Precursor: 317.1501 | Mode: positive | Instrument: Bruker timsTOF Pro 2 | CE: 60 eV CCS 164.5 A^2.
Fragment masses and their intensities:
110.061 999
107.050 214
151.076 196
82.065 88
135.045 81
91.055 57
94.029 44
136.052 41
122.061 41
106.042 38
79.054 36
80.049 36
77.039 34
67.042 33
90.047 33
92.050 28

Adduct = [M+H]+
Neutral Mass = 316.1423
Formula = C17H20N2O4
Rdbe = 9
Smiles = COc1ccc(CNC(=O)COc2ccc(C)nc2)cc1OC
Name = N-[(3,4-dimethoxyphenyl)methyl]-2-[(6-methylpyridin-3-yl)oxy]acetamide
